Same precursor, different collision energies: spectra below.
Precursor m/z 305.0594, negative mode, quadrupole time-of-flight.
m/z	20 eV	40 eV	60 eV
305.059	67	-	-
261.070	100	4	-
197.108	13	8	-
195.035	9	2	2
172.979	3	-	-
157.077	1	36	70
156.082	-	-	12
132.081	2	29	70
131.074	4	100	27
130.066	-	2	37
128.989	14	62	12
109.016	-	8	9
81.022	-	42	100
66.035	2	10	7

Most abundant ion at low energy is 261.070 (C13H13N2O2S-); at high energy it is 81.022 (C4H3NO-).
adduct: [M-H]-
fragments: 261.070 C13H13N2O2S-; 132.081 C9H10N-; 131.074 C9H9N-; 130.066 C9H8N-; 128.989 C4H3NO2S-; 81.022 C4H3NO-
formula: C14H14N2O4S
name: 4-[(2,3-dihydro-1H-inden-5-yl)sulfamoyl]-1H-pyrrole-2-carboxylic acid
smiles: O=C(O)c1cc(S(=O)(=O)Nc2ccc3c(c2)CCC3)c[nH]1
